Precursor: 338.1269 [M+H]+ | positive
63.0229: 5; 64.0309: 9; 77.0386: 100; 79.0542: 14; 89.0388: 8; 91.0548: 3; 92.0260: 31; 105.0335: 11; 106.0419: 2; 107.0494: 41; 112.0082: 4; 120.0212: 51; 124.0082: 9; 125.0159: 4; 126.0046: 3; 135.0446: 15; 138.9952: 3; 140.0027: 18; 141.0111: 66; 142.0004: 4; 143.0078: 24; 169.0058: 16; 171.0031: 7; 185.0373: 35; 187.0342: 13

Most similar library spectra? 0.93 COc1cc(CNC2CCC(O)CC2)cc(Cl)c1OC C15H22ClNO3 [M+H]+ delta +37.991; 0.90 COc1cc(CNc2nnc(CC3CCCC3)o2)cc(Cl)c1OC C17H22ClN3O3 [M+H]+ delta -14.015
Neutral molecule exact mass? 337.1193
Candidate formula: C16H20ClN3O3
Diagnostic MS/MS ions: 107.0494 = hydroxybenzyl; 77.0386 = phenyl
Can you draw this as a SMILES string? C1CC(c2nc(C)no2)CN1Cc1cc(Cl)c(OC)c(OC)c1
Instrument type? Bruker timsTOF Pro 2
CE: 60 eV
Collision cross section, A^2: 178.2
